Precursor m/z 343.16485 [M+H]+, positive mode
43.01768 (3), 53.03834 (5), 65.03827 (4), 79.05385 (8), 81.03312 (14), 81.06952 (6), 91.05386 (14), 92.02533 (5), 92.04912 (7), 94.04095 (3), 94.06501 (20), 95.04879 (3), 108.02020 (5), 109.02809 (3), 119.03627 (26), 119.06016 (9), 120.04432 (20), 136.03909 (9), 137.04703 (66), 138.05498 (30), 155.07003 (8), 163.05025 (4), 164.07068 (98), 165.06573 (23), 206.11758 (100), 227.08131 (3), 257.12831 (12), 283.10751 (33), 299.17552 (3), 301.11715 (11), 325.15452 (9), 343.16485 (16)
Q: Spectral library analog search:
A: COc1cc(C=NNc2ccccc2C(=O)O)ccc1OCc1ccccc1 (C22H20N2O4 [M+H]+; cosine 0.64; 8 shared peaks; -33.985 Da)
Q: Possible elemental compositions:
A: C19H22N2O4 (-1.1 ppm), C10H24FN6O4P (-1.4 ppm), C12H22N8O2S (-3.1 ppm), C9H24Cl2N10 (+3.9 ppm); 27 CHNOPSFCl formulas within 5 ppm
Q: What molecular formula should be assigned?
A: C19H22N2O4
Q: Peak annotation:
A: 283.10751 C16H15N2O3+, 206.11758 C12H16NO2+, 164.07068 C9H10NO2+, 138.05498 C7H8NO2+, 137.04703 C7H7NO2+
Q: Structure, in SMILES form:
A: C(C)(C)Oc1ccc(C=NNc2ccccc2C(=O)O)cc1OCC
Q: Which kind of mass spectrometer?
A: Orbitrap ID-X
Q: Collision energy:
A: stepped or merged NCE 20/30/60
